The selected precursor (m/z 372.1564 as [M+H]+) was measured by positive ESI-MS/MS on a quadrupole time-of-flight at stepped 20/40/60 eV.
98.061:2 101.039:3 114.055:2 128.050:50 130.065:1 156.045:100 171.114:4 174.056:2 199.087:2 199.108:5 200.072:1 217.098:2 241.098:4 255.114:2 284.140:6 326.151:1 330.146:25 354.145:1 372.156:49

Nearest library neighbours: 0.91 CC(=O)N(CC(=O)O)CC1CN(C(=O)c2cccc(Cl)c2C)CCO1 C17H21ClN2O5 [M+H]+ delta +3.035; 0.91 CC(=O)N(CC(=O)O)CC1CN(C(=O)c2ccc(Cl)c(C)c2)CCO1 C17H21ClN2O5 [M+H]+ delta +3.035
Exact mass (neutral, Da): 371.1481
Best-fit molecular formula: C19H21N3O5
What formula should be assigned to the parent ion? C19H22N3O5+
Major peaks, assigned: 330.146 C17H20N3O4+; 284.140 C16H18N3O2+; 199.108 C9H15N2O3+; 156.045 C10H6NO+; 128.050 C9H6N+
Structural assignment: CC(=O)N(CC(=O)O)CC1CN(C(=O)c2ccc3ncccc3c2)CCO1
